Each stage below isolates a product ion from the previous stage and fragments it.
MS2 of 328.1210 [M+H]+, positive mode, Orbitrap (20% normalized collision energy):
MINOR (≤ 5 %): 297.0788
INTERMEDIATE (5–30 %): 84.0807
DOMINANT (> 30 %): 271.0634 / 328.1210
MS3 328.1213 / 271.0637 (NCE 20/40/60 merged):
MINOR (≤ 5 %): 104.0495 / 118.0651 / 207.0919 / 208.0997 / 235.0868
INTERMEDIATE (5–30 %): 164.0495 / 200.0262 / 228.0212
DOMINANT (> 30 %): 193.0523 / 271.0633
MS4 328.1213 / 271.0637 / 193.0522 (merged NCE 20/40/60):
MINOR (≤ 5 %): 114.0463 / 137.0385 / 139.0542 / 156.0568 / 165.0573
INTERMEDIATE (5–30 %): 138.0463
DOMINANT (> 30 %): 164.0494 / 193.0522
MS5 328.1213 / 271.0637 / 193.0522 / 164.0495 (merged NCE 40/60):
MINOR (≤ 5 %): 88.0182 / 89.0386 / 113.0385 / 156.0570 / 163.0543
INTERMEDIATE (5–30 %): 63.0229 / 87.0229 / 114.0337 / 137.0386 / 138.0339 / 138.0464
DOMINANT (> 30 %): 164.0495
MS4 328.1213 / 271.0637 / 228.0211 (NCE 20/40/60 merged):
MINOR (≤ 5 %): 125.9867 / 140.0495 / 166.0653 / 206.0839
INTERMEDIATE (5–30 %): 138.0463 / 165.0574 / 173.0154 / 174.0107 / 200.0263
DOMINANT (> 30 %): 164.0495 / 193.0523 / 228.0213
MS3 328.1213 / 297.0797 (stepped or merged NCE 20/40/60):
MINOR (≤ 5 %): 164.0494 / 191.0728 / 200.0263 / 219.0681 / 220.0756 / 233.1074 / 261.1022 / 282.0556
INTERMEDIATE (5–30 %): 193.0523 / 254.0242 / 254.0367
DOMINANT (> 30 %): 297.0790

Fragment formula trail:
C18H19ClN3O+, minus C3H7N gives C15H12ClN2O+, minus C5H2O gives C10H10ClN2+
C18H19ClN3O+, minus C3H7N gives C15H12ClN2O+, minus C2H5N gives C13H7ClNO+
C18H19ClN3O+, minus CH5N gives C17H14ClN2O+
- MolecularFormula: C18H18ClN3O
- What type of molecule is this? Benzoxazepines / Dibenzoxazepines
- Which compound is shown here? loxapine
- 2D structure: CN1CCN(C2=Nc3ccccc3Oc3ccc(Cl)cc32)CC1
